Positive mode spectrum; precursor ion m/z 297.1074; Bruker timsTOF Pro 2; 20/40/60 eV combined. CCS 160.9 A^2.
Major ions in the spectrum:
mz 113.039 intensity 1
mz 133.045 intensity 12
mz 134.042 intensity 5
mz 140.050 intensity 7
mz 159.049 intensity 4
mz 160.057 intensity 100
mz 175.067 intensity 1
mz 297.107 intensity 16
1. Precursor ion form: [M+H]+
2. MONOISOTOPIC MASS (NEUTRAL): 296.0995
3. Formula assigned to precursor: C14H18FN2O2S+
4. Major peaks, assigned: 160.057 C10H7FN+
5. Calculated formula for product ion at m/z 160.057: C10H7FN+
6. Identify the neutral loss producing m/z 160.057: C4H11NO2S
7. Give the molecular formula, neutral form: C14H17FN2O2S
8. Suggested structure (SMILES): C(c1cc(F)cc2cccnc12)N(C)S(=O)(=O)CCC
